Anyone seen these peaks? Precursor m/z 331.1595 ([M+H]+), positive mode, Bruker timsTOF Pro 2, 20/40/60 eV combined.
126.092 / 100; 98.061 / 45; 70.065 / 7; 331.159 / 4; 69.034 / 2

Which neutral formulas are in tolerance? C17H22N4OS (+2.4 ppm), C16H24ClFN2O2 (+3.6 ppm), C11H24F2N4O3S (-4.5 ppm), C14H26N4OS2 (-7.8 ppm), C9H21ClF2N8O (+8.3 ppm); 46 CHNOPSFCl formulas within 10 ppm
Best-fit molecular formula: C17H22N4OS
Fragment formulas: 126.092 C7H12NO+, 98.061 C5H8NO+, 70.065 C4H8N+
Characteristic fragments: 70.065 = pyrrolinium (proline/pyrrolidine immonium)
Substructure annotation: lactam; thioether; benzene ring
What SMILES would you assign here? Cc1ccc(-c2nnc(SCCCN3CCCC3=O)n2C)cc1
